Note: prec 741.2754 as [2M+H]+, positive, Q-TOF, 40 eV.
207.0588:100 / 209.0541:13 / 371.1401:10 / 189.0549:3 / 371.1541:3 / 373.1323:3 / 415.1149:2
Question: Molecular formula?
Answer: C20H22N2O3S
Question: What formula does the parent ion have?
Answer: C40H45N4O6S2+
Question: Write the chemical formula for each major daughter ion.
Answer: 207.0588 C10H11N2OS+
Question: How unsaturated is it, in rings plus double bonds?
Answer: 11
Question: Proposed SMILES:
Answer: C(=O)(OC(C)c1nc2sc(C)c(C)c2c(=O)[nH]1)C(CC)c1ccccc1
